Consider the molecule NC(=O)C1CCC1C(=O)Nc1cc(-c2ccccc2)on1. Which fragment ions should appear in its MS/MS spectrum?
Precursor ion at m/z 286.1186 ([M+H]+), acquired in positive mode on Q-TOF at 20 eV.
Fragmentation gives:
# LOW ABUNDANCE
146.0618 [C9H8NO+]; 215.0821 [C12H11N2O2+]
# LESS ABUNDANT
105.0340; 126.0554 [C6H8NO2+]; 286.1190 [C15H16N3O3+]
# ABUNDANT
98.0605 [C5H8NO+]; 161.0715 [C9H9N2O+]; 241.0976 [C14H13N2O2+]; 269.0927 [C15H13N2O3+]
Collision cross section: 165.3
